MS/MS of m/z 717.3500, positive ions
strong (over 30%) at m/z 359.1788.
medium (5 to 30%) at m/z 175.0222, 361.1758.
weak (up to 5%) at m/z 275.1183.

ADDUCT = [2M+H]+
FORMULA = C20H26N2O2S
SMILES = c1cc(C)cc2cc(C(=O)N3CCN(C4CCOCC4)CC3C)sc12
INSTRUMENT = Bruker timsTOF Pro 2
COLLISION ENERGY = 40 eV
CCS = 269.8
